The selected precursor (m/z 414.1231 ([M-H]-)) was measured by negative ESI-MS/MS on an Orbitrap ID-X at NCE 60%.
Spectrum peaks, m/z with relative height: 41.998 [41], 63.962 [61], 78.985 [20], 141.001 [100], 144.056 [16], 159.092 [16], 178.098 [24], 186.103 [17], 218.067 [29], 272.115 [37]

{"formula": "C19H21N5O4S", "smiles": "c1cccc(S(=O)(=O)CC(CC)NC(=O)c2cnn(-c3ccc(=O)[nH]n3)c2C)c1"}
